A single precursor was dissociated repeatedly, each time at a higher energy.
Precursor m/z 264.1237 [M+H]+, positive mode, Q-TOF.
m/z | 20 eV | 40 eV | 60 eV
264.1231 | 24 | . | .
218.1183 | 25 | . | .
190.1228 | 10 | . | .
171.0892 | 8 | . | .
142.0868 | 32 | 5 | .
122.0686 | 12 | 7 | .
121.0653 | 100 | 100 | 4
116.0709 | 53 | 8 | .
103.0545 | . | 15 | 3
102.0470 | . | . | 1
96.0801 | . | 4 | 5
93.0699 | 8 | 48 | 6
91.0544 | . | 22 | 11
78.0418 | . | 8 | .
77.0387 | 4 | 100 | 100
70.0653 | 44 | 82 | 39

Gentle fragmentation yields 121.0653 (C8H9O+) as the main ion, while stronger fragmentation makes 77.0387 (C6H5+) the main ion.
Formula	C14H17NO4
Smiles	O=C(C(C)Oc1ccccc1)N1CCCC1C(=O)O
